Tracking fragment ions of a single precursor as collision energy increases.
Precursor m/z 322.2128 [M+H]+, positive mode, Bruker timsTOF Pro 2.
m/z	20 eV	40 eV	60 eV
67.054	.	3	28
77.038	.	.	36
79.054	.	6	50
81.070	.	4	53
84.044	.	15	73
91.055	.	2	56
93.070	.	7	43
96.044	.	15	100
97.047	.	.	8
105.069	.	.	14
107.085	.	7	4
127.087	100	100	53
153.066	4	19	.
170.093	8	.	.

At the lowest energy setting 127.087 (C6H11N2O+) is the base peak; at the highest, 96.044 (C5H6NO+) is.
FRAGMENTS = 153.066 C7H9N2O2+; 127.087 C6H11N2O+; 105.069 C8H9+; 96.044 C5H6NO+; 93.070 C7H9+; 91.055 C7H7+; 84.044 C4H6NO+; 81.070 C6H9+
FORMULA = C17H27N3O3
SMILES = Cc1cc(CN(C)C(=O)NC2CCOC3(CCCCC3)C2)no1
